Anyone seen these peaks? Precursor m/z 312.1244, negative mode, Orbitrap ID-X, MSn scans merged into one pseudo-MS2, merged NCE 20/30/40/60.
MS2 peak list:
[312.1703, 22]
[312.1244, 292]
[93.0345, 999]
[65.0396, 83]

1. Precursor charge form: [M-H]-
2. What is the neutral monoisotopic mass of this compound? 313.1314
3. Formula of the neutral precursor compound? C18H19NO4
4. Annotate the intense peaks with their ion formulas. 93.0345 C6H5O-; 65.0396 C5H5-
5. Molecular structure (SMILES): O=C(O)c1cccc(OCCN2CCOc3ccccc3C2)c1
